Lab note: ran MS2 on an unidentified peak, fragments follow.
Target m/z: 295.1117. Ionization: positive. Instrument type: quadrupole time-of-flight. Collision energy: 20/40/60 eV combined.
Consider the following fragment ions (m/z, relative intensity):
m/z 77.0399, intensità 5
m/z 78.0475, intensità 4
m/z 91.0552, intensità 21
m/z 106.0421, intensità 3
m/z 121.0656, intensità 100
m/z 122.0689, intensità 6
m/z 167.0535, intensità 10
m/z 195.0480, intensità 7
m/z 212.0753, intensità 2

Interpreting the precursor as [M+H]+ gives M = 295.1117 - 1.0073, i.e. 294.1044 Da.
formula_candidates=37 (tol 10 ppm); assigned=C14H18N2O3S; error=+2.1 ppm; rdbe=7
So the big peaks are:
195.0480 C10H11O2S+, loss of C4H8N2O
167.0535 C9H11OS+, loss of C5H8N2O2
121.0656 C8H9O+, loss of C6H10N2O2S
106.0421 C7H6O+, loss of C7H13N2O2S
91.0552 C7H7+, loss of C7H12N2O3S; benzyl/tropylium
78.0475 C6H6+, loss of C8H13N2O3S
77.0399 C6H5+, loss of C8H14N2O3S; phenyl
Explained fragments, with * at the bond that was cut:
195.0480 *C(=O)CSCc1cccc(OC)c1
167.0535 *CSCc1cccc(OC)c1
121.0656 *Cc1cccc(OC)c1
106.0421 *c1cccc(OC)c1
Annotated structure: 1-(2-{[(3-methoxyphenyl)methyl]sulfanyl}acetyl)-3-(prop-2-en-1-yl)urea (C14H18N2O3S), C=CCNC(=O)NC(=O)CSCc1cccc(OC)c1
